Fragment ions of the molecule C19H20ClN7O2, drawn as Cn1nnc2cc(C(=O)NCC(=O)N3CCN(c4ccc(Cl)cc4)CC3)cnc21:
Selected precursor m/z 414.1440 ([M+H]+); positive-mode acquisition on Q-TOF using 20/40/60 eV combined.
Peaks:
m/z       RA %      Ion
=============================
78.034    6         C5H4N+
105.045   10        C6H5N2+
106.030   5         C6H4NO+
118.066   3         C8H8N+
119.074   9         C8H9N+
133.040   38
154.042   18        C8H9ClN+
161.047   55        C7H5N4O+
190.073   9         C8H8N5O+
195.070   3         C10H12ClN2+
197.084   100       C10H14ClN2+
218.067   15        C9H8N5O2+
414.145   12        C19H21ClN7O2+
